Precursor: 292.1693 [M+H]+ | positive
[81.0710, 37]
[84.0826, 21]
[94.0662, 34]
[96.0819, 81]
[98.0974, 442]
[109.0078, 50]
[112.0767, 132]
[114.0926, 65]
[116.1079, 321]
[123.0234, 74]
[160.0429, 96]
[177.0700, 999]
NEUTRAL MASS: 291.1617
FORMULA: C12H25N3O3S
GROUPS: primary amine; sulfonamide; piperidine; morpholine
SMILES: C1(C)CC(N)CCN1S(=O)(=O)N1CC(C)OC(C)C1
NAME: 1-[(2,6-dimethylmorpholin-4-yl)sulfonyl]-2-methylpiperidin-4-amine
INSTRUMENT: Bruker timsTOF Pro 2
COLLISION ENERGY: 40 eV
CCS: 169.7
